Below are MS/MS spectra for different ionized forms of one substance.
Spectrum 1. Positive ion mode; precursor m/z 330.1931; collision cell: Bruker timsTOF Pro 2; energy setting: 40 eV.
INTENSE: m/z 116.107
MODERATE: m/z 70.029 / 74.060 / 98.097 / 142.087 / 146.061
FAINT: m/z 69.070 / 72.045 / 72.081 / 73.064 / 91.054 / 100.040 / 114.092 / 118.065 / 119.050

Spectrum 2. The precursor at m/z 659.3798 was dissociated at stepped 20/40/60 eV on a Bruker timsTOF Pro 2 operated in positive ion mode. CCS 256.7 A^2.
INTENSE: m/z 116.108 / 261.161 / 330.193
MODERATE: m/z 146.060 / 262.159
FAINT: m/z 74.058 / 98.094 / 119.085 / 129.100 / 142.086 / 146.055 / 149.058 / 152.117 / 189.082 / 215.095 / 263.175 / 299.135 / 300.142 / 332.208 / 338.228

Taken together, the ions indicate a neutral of 329.1858 from 330.1931 as [M+H]+, 329.1863 from 659.3798 as [2M+H]+.
formula: C17H23N5O2
fragments: from the [2M+H]+ precursor, 330.193 C17H24N5O2+; 261.161 C15H21N2O2+; 146.060 C9H8NO+; 142.086 C7H12NO2+; 116.108 C6H14NO+
smiles: CCC1CN(C(=O)NCc2ccc(Cn3cncn3)cc2)CCO1
